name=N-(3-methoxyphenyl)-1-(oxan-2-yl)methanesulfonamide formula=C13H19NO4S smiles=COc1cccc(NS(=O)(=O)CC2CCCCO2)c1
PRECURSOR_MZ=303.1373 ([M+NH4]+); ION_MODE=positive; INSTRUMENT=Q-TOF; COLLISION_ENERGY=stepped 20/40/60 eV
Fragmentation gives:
[94.066, 100] <C6H8N+>|[123.064, 12]|[123.069, 39] <C7H9NO+>|[222.148, 87]|[286.116, 54]
CCS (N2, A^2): 249.1
